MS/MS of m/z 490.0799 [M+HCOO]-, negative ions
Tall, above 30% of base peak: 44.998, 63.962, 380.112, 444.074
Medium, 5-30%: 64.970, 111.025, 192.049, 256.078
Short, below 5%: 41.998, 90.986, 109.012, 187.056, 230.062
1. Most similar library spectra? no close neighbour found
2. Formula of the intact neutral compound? C22H20FNO4S2
3. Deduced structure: O=C(c1cccc(Oc2ccc(F)cc2)c1)N1CCC(c2cccs2)S(=O)(=O)CC1
4. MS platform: Orbitrap ID-X, MSn scans merged into one pseudo-MS2
5. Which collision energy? NCE 15/20/40/60 merged
